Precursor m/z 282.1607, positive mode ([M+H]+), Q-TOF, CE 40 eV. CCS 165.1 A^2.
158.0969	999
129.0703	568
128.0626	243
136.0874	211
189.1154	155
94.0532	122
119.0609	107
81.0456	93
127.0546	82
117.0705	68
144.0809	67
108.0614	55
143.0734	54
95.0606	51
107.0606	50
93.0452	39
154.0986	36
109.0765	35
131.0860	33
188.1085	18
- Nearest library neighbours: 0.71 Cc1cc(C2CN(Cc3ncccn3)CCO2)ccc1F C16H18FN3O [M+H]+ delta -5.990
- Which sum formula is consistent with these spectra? C17H19N3O
- What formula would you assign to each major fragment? 189.1154 C12H15NO+; 158.0969 C11H12N+; 136.0874 C7H10N3+; 129.0703 C10H9+; 128.0626 C10H8+; 119.0609 C7H7N2+; 94.0532 C5H6N2+; 81.0456 C4H5N2+
- Report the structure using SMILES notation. c1cnc(CN2CCOC3(CCc4ccccc43)C2)nc1
